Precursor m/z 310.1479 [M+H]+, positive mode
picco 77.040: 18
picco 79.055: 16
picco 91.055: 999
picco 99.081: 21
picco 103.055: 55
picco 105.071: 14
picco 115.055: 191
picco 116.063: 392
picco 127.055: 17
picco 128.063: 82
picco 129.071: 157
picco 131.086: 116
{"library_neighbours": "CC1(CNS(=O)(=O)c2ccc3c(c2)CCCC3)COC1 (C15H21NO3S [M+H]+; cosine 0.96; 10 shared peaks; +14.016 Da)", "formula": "C16H23NO3S", "precursor_ion": "C16H24NO3S+", "diagnostic_ions": "91.055 = benzyl/tropylium", "groups": "sulfonamide, benzene ring", "smiles": "O=S(=O)(NCC1CCOCC1)c1ccc2c(c1)CCCC2", "instrument": "Bruker timsTOF Pro 2", "collision_energy": "60 eV", "ccs": "172.7"}
